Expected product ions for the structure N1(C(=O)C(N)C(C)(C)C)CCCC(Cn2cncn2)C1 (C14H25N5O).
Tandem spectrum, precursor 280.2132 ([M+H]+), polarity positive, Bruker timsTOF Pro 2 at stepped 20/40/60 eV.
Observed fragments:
Dominant | 167.130 86.097 280.213
Intermediate | 98.097
